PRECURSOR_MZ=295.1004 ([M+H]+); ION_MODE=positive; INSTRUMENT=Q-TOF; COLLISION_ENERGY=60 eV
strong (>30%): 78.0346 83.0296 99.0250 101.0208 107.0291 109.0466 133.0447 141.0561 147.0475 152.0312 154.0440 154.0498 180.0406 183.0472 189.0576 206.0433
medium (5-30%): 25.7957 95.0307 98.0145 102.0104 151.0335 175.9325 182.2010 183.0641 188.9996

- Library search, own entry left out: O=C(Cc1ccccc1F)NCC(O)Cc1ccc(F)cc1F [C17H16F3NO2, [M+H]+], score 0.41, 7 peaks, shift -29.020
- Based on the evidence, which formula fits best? C13H12F2N4O2
- Fragment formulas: 152.0312 C8H4F2N+, 107.0291 C7H4F+, 101.0208 C5H3F2+, 83.0296 C5H4F+
- Suggested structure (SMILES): Cc1c(C(=O)N2CCOc3c2ccc(F)c3F)nnn1C
